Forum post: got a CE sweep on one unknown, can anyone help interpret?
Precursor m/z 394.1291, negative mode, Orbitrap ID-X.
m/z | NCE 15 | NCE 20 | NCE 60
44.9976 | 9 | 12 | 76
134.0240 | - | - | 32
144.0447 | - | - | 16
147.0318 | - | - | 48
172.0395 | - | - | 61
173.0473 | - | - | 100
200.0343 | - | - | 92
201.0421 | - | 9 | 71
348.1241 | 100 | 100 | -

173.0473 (C10H7NO2-) becomes the base peak at high energy, while 348.1241 (C21H18NO4-) holds that role at low energy.
PRECURSOR_TYPE: [M+HCOO]-. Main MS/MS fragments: 348.1241 C21H18NO4-; 200.0343 C11H6NO3-; 173.0473 C10H7NO2-; 172.0395 C10H6NO2-; 144.0447 C9H6NO-; 134.0240 C7H4NO2-. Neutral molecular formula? C21H19NO4. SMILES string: Cc1ccc(C(=O)C(C)Oc2cccc(NC(=O)c3ccco3)c2)cc1. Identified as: N-{3-[1-methyl-2-(4-methylphenyl)-2-oxoethoxy]phenyl}-2-furamide.
